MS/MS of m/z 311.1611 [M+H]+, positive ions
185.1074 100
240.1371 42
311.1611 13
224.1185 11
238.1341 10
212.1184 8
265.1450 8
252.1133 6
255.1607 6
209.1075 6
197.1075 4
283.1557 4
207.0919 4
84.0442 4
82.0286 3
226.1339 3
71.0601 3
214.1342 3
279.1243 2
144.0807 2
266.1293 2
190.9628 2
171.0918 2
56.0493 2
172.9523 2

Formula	C16H18N6O
Rdbe	11
Smiles	Cn1cc(-c2ccc(CCNC(=O)c3cn(C)nn3)cc2)cn1
Instrument	Orbitrap ID-X
Collision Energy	NCE 20%
